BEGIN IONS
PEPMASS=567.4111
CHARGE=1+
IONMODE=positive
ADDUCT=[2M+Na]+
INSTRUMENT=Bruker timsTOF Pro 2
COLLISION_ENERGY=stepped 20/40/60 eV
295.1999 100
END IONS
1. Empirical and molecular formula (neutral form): C14H28N2O3
2. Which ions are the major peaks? 295.1999 C14H28N2NaO3+
